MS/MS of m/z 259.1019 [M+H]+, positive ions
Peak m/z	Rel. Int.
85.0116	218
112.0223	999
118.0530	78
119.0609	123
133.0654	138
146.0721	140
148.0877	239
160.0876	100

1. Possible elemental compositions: C9H17ClF2N2O2 (-0.1 ppm), C8H18O9 (-1.8 ppm), C13H14N4S (+2.7 ppm), C10H12F2N4O2 (+6.9 ppm), C15H12F2N2 (-8.6 ppm); 23 CHNOPSFCl formulas within 10 ppm
2. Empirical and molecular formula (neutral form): C13H14N4S
3. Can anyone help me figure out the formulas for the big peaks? 160.0876 C9H10N3+, 148.0877 C8H10N3+, 146.0721 C8H8N3+, 119.0609 C7H7N2+, 118.0530 C7H6N2+, 112.0223 C5H6NS+
4. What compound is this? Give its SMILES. Cc1ncsc1CN(C)c1nc2ccccc2[nH]1
5. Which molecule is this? N-methyl-N-[(4-methyl-1,3-thiazol-5-yl)methyl]-1H-1,3-benzodiazol-2-amine
6. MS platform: Bruker timsTOF Pro 2
7. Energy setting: 40 eV
8. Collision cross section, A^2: 157.1
